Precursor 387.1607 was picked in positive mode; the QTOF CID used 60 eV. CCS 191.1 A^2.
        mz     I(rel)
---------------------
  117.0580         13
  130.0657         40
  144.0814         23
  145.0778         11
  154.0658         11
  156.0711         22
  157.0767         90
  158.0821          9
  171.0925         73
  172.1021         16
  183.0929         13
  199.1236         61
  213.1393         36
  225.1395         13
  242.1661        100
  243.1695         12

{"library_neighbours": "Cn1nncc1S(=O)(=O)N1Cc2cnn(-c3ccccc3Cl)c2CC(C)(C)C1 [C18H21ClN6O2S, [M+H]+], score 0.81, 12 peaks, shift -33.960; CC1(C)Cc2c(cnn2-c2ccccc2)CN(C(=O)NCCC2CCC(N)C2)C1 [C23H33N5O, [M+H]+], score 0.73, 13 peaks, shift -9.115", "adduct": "[M+H]+", "candidate_formulas": "C18H22N6O2S (+2.4 ppm), C25H22O4 (+4.2 ppm), C15H23F5N4S (-7.6 ppm); 113 CHNOPSFCl formulas within 10 ppm", "formula": "C18H22N6O2S", "fragments": "242.1661 C15H20N3+; 171.0925 C11H11N2+; 157.0767 C10H9N2+", "rdbe": "11", "groups": "sulfonamide, benzene ring, pyrazole", "smiles": "c12cnn(-c3ccccc3)c1CC(C)(C)CN(S(=O)(=O)c1cnnn1C)C2"}
